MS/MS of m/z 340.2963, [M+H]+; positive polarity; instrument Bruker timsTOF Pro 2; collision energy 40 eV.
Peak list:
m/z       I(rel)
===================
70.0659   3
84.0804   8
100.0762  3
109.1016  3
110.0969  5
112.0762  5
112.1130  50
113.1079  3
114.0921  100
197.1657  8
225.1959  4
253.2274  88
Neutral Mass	339.2886
Precursor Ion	C19H38N3O2+
Fragments	253.2274 C15H29N2O+, 225.1959 C13H25N2O+, 197.1657 C11H21N2O+, 114.0921 C6H12NO+, 112.1130 C7H14N+, 112.0762 C6H10NO+, 110.0969 C7H12N+, 84.0804 C5H10N+
Neutral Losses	C4H9NO (morpholine) to 253.2274
Diagnostic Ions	100.0762 = methylene-morpholinium; 84.0804 = tetrahydropyridinium (piperidine type)
Formula	C19H37N3O2
Rdbe	3
Groups	secondary amine, tertiary amine, piperidine, morpholine
Smiles	CC(C)C1OCCC1CNC1CCN(CCN2CCOCC2)CC1
Name	1-[2-(morpholin-4-yl)ethyl]-N-{[(2R,3R)-2-(propan-2-yl)oxolan-3-yl]methyl}piperidin-4-amine
